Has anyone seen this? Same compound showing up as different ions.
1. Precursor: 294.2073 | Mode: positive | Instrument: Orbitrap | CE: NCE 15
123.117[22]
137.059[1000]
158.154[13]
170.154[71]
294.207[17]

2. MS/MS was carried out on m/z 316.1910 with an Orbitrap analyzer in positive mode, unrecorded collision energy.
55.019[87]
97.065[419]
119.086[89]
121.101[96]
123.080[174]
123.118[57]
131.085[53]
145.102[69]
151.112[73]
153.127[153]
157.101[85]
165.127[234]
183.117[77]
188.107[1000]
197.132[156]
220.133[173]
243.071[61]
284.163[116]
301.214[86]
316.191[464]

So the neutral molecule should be 293.2000 from 294.2073 as [M+H]+, 293.2018 from 316.1910 as [M+Na]+.
Deduce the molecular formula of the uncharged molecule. C17H27NO3
Which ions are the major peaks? from the [M+H]+ precursor, 170.154 C10H20NO+; 137.059 C8H9O2+
Give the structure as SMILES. COc1cc(CNC(=O)CCCCCC(C)C)ccc1O
Which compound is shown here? Nordihydrocapsaicin
Family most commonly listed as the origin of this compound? Solanaceae
